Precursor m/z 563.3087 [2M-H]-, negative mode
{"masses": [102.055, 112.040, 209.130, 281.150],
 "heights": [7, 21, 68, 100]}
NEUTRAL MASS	282.1580
FORMULA	C14H22N2O4
FRAGMENTS	281.150 C14H21N2O4-, 209.130 C11H17N2O2-, 112.040 C5H6NO2-
SMILES	C(CC(=O)O)N(C)C(=O)C1CC(=O)N(C2CCCC2)C1
INSTRUMENT	Bruker timsTOF Pro 2
COLLISION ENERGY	40 eV
CCS	234.1
